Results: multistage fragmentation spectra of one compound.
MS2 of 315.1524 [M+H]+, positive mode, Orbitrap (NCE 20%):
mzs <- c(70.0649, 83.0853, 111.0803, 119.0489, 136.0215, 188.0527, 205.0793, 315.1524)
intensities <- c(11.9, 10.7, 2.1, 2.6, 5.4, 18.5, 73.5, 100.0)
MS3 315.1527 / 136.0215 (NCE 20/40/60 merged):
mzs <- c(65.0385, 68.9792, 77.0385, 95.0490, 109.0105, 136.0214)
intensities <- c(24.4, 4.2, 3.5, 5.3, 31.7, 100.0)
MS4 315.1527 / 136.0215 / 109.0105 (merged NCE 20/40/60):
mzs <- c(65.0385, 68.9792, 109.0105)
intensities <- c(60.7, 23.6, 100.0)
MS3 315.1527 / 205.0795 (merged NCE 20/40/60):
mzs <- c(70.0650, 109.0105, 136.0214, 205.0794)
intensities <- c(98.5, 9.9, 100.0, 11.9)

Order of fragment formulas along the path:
C18H23N2OS+, minus C11H17NO gives C7H6NS+, minus CHN gives C6H5S+
C18H23N2OS+, minus C7H10O gives C11H13N2S+
FORMULA	C18H22N2OS
SMILES	O=C(C1CCCCC1)N1CCCC1c1nc2ccccc2s1
